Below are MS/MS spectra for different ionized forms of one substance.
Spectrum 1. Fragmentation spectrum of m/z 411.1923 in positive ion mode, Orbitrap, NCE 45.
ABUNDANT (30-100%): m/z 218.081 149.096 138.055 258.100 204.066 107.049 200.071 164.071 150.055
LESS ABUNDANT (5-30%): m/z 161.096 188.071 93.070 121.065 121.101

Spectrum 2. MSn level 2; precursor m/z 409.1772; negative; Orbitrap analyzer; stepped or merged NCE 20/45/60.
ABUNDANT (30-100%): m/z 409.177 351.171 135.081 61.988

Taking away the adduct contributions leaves 410.1850 from 411.1923 as [M+H]+, 410.1845 from 409.1772 as [M-H]-.
Elemental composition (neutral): C23H26N2O5
Identify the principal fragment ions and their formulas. from the [M-H]- precursor, 351.171 C21H23N2O3-; 135.081 C9H11O-
Inferred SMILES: CC(C)c1ccc(OCC(=O)NCC2CC(=O)N(c3ccc4c(c3)OCO4)C2)cc1
